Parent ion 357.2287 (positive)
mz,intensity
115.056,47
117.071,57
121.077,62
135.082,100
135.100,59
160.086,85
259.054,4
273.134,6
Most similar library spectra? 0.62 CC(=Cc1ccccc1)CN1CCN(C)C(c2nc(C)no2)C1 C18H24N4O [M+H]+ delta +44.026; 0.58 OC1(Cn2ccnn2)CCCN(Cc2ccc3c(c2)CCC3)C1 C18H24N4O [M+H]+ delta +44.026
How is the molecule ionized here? [M+H]+
Which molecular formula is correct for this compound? C20H28N4O2
Product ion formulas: 135.082 C9H11O+; 121.077 C7H9N2+; 117.071 C9H9+
Enter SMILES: O=C1CCC(CNC(C)c2cccc(CO)c2)C(c2cnn(C)c2)N1C
Instrument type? Bruker timsTOF Pro 2
CE: 60 eV
Collision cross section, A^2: 205.3
